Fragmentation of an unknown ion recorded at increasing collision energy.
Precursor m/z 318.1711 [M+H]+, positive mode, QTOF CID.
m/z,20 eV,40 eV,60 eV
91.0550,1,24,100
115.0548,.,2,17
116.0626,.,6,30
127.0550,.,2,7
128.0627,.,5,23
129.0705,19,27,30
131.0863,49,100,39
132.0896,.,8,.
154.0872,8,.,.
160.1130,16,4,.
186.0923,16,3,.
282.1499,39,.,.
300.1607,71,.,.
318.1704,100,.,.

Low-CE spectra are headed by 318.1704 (C18H24NO4+); high-CE spectra are headed by 91.0550 (C7H7+).
- Which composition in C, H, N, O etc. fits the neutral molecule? C18H23NO4
- SMILES: CN(CC1CCc2ccccc21)C(=O)C1=CC(O)C(O)C(O)C1
- So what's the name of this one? (3R,4S,5R)-N-[(2,3-dihydro-1H-inden-1-yl)methyl]-3,4,5-trihydroxy-N-methylcyclohex-1-ene-1-carboxamide
